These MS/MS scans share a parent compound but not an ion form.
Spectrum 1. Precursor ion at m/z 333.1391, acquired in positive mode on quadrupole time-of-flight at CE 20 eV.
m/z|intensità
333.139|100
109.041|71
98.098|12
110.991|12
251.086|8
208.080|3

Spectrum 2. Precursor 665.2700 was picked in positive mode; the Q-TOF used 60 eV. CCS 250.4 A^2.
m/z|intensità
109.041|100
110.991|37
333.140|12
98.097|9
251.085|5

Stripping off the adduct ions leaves 332.1318 from 333.1391 as [M+H]+, 332.1314 from 665.2700 as [2M+H]+.
Formula	C16H20N4O2S
Fragments	from the [2M+H]+ precursor, 110.991 C5H3OS+, 109.041 C5H5N2O+, 98.097 C6H12N+
Smiles	Cn1cc(C(=O)NCC2CCN(C(=O)c3ccsc3)CC2)cn1
